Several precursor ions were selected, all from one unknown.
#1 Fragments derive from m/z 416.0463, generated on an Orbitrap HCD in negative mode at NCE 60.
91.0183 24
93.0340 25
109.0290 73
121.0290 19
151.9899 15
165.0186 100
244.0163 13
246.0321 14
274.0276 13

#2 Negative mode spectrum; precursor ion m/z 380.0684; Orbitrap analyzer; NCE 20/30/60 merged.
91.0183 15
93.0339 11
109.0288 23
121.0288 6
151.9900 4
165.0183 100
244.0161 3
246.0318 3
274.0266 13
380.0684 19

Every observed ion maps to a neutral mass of 381.0769 from 416.0463 as [M+Cl]-, 381.0757 from 380.0684 as [M-H]-.
From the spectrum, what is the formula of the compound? C21H16ClNO4
Note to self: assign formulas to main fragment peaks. from the [M-H]- precursor, 274.0266 C14H9ClNO3-; 121.0288 C7H5O2-; 109.0288 C6H5O2-; 93.0339 C6H5O-; 91.0183 C6H3O-
Which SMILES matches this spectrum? O=C(Nc1ccc(Cl)cc1C(O)c1ccccc1)c1ccc2c(c1)OCO2
